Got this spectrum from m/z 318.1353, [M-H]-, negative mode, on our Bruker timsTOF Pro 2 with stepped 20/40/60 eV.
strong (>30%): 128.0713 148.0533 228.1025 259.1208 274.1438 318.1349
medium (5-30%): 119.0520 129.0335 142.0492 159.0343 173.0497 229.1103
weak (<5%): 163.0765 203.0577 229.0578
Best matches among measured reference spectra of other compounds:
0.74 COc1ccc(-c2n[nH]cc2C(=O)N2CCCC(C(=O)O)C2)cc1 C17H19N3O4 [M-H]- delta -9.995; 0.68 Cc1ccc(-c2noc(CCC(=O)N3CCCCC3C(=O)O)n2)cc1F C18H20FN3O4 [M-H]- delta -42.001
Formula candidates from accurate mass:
C17H21NO5 (+1.9 ppm), C18H22FNOS (+6.2 ppm), C10H18FN7O4 (+6.7 ppm); 34 CHNOPSFCl formulas within 10 ppm
Assigned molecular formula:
C17H21NO5
Ion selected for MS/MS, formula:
C17H20NO5-
Major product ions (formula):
274.1438 C16H20NO3-; 259.1208 C15H17NO3-; 228.1025 C14H14NO2-; 148.0533 C9H8O2-; 128.0713 C6H10NO2-
DBE:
8
Structural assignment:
C1(C(=O)N2CCCC(C(=O)O)C2)COc2ccc(OC)cc2C1
